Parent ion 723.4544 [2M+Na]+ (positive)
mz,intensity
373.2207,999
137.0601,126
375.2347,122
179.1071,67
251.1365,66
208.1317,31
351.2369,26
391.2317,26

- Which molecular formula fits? C18H30N4O3
- Top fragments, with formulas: 373.2207 C18H30N4NaO3+; 251.1365 C11H20N2NaO3+; 208.1317 C10H19NNaO2+; 179.1071 C11H15O2+; 137.0601 C8H9O2+
- Key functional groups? urea; pyrazole
- Putative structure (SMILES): C1CCC(CN(CC2CCCO2)C(=O)NC(C)c2cnn(C)c2C)O1
- Which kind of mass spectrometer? Bruker timsTOF Pro 2
- CE: 20/40/60 eV combined
- CCS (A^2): 265.8
